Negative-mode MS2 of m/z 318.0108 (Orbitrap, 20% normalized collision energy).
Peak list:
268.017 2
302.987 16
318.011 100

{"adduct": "[M-H]-", "candidate_formulas": "C14H10ClN3O2S (-0.5 ppm), C10H13Cl2F2NO4 (-2.8 ppm), C8H10F4N3O2PS (+4.2 ppm), C15H11ClNO3P (+4.9 ppm); 38 CHNOPSFCl formulas within 5 ppm", "formula": "C14H10ClN3O2S", "fragments": "302.987 C13H6ClN3O2S-", "name": "2-chloro-N-(6-methoxy-1,3-benzothiazol-2-yl)nicotinamide", "smiles": "COc1ccc2nc(NC(=O)c3cccnc3Cl)sc2c1"}
